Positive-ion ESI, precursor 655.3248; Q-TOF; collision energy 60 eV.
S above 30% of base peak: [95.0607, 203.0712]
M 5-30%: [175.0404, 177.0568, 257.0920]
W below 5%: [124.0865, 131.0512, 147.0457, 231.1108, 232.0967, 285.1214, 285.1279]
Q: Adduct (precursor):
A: [2M+H]+
Q: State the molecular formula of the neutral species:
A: C18H21N3O3
Q: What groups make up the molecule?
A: amide, benzene ring, pyrazole
Q: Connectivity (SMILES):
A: CN(Cc1cnn(C)c1)C(=O)C1=Cc2cccc(OCC)c2OC1
Q: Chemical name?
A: 8-ethoxy-N-methyl-N-[(1-methyl-1H-pyrazol-4-yl)methyl]-2H-chromene-3-carboxamide
